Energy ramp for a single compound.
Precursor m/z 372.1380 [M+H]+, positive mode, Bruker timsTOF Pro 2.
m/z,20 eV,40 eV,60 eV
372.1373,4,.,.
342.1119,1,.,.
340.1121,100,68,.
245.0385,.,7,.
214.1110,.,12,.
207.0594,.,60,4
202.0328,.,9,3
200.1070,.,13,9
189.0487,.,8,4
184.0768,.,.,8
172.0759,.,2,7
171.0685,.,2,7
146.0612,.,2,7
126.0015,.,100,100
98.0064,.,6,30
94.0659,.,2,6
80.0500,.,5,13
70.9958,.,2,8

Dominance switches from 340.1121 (C18H18N3O2S+) to 126.0015 (C5H4NOS+) across the collision energy range.
{"fragments": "340.1121 C18H18N3O2S+, 214.1110 C13H14N2O+, 207.0594 C10H11N2OS+, 200.1070 C13H14NO+, 126.0015 C5H4NOS+, 98.0064 C4H4NS+, 80.0500 C5H6N+", "formula": "C19H21N3O3S", "smiles": "C1(c2nc3cccc(C)c3o2)CCN(C(=O)c2scnc2COC)CC1"}
